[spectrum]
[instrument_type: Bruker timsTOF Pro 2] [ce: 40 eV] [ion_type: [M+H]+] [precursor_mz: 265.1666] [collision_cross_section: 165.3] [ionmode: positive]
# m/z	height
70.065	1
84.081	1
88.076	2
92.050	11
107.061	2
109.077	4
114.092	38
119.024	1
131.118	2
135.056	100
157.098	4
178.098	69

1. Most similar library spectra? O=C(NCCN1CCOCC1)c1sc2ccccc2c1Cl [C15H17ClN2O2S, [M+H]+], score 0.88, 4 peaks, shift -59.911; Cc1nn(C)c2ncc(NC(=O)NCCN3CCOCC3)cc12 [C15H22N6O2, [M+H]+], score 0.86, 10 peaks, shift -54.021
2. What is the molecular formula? C13H20N4O2
3. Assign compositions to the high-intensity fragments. 178.098 C9H12N3O+, 157.098 C7H13N2O2+, 135.056 C7H7N2O+, 114.092 C6H12NO+, 109.077 C6H9N2+, 92.050 C6H6N+
4. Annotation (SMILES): Cc1cnccc1NC(=O)NCCN1CCOCC1
